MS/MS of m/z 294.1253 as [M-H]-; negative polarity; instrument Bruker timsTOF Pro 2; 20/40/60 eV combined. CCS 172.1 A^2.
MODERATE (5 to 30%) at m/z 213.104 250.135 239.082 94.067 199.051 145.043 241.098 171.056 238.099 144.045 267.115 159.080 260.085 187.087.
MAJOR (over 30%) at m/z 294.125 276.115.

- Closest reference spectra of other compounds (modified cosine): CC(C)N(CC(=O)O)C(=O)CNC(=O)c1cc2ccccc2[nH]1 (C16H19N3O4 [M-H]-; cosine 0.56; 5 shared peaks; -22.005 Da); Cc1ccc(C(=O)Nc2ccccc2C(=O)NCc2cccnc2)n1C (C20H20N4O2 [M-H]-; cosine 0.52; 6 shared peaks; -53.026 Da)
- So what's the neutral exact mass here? 295.1321
- From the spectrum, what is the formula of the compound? C17H17N3O2
- Fragment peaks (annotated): 276.115 C17H14N3O-; 250.135 C16H16N3-; 241.098 C14H13N2O2-; 239.082 C14H11N2O2-; 213.104 C13H13N2O-; 199.051 C11H7N2O2-; 171.056 C10H7N2O-; 94.067 C6H8N-
- Enter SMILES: C#CCNC(=O)c1ccccc1NC(=O)c1ccc(C)n1C
